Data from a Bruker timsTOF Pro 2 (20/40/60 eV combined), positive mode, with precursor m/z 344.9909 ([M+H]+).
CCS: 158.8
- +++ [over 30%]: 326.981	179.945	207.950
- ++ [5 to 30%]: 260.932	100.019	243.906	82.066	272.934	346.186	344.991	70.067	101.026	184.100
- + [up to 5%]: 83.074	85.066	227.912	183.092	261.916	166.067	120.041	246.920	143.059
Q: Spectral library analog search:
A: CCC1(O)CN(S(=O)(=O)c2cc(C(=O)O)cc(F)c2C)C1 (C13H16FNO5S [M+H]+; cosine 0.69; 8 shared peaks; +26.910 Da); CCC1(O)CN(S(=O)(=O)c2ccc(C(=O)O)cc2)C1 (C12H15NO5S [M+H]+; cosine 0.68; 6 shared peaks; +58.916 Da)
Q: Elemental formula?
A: C12H13BrN2O3S
Q: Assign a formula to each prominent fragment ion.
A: 326.981 C12H12BrN2O2S+, 272.934 C8H6BrN2O2S+, 260.932 C7H6BrN2O2S+, 243.906 C7H3BrNO2S+, 179.945 C7H3BrN+, 100.019 C7H2N+, 82.066 C5H8N+, 70.067 C4H8N+
Q: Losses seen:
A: H2O (water) to 326.981
Q: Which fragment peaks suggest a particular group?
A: 70.067 = pyrrolinium (proline/pyrrolidine immonium)
Q: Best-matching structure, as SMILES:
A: C(O)C1CCCN1S(=O)(=O)c1cccc(Br)c1C#N
